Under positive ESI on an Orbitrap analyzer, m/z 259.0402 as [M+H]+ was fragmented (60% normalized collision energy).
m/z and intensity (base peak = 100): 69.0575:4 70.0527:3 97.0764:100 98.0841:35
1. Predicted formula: C11H12Cl2N2O
2. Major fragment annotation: 98.0841 C5H10N2+; 97.0764 C5H9N2+; 70.0527 C3H6N2+; 69.0575 C4H7N+
3. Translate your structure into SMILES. CC(Oc1c(Cl)cccc1Cl)C1=NCCN1
4. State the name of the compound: Lofexidine
